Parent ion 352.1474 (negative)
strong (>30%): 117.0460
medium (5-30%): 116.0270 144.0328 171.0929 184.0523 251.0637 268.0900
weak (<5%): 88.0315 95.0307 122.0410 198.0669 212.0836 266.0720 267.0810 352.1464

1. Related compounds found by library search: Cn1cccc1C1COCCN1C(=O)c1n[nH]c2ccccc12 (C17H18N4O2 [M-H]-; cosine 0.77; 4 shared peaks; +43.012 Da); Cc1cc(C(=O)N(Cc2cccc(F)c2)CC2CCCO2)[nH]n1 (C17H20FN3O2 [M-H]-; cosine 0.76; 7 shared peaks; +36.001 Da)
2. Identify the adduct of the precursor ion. [M-H]-
3. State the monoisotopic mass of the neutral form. 353.1540
4. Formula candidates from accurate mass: C20H20FN3O2 (+2.0 ppm), C15H18F3N7 (-8.2 ppm), C13H25FN3O5P (+8.8 ppm); 55 CHNOPSFCl formulas within 10 ppm
5. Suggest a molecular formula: C20H20FN3O2
6. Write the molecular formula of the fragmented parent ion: C20H19FN3O2-
7. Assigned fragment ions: 268.0900 C15H11FN3O-; 251.0637 C15H8FN2O-; 144.0328 C8H4N2O-; 117.0460 C7H5N2-
8. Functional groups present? amide, benzene ring, pyrazole, aryl fluoride
9. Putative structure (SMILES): C1CCC(CN(Cc2cccc(F)c2)C(=O)c2n[nH]c3ccccc23)O1
10. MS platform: Bruker timsTOF Pro 2
11. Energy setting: 40 eV
12. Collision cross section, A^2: 187.6
